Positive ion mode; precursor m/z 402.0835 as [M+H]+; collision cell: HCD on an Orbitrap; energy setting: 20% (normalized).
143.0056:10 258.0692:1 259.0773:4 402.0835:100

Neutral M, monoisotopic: 401.0765. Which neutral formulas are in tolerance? C10H21Cl2F3N5O2P (+0.1 ppm), C20H17ClFN3OS (-0.7 ppm), C8H17ClF4N7O3P (+1.8 ppm), C14H22Cl2F5NS (-2.0 ppm), C21H7N9O (-2.8 ppm); 100 CHNOPSFCl formulas within 5 ppm. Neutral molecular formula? C20H17ClFN3OS. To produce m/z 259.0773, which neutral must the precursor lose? C7H5ClF. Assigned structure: O=c1nc(SCc2c(F)cccc2Cl)c2c(n1Cc1ccccn1)CCC2.
